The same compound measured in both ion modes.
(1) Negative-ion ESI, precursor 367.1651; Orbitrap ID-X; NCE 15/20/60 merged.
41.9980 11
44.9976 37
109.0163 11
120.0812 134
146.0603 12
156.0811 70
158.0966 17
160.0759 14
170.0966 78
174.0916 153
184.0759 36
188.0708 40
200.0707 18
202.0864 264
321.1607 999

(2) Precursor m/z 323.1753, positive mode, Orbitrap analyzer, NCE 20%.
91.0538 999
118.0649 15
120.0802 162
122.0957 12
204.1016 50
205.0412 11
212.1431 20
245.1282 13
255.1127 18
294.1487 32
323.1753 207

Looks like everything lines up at 322.1669 from 367.1651 as [M+HCOO]-, 322.1680 from 323.1753 as [M+H]+ neutral.
formula: C20H22N2O2
fragments: from the [M+H]+ precursor, 294.1487 C19H20NO2+; 204.1016 C12H14NO2+; 120.0802 C8H10N+; 91.0538 C7H7+
smiles: Cc1cccc(C)c1NC(=O)C1CC(=O)N(Cc2ccccc2)C1
name: 1-benzyl-N-(2,6-dimethylphenyl)-5-oxopyrrolidine-3-carboxamide
